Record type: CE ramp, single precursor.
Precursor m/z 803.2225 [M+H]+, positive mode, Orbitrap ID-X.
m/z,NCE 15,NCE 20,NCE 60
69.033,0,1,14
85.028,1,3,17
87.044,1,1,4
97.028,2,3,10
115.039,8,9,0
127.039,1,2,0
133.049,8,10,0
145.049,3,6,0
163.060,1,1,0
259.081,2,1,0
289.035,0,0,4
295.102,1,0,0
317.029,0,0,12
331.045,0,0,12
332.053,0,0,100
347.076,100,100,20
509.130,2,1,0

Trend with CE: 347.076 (C17H15O8+) dominant early, 332.053 (C16H12O8+) dominant late.
Fragments: 347.076 C17H15O8+, 332.053 C16H12O8+, 331.045 C16H11O8+, 133.049 C5H9O4+, 97.028 C5H5O2+, 85.028 C4H5O2+, 69.033 C4H5O+
Formula: C34H42O22
Np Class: Shikimates and Phenylpropanoids; Flavonoids; Flavonols
Smiles: COc1cc(-c2oc3cc(O)c(OC)c(O)c3c(=O)c2OC2OC(COC3OC(CO)C(O)C(O)C3O)C(O)C(O)C2OC2OCC(O)(CO)C2O)ccc1O
Name: 3-O-[b-D-Apiofuranosyl-(1-2)-[b-D-glucopyranosyl-(
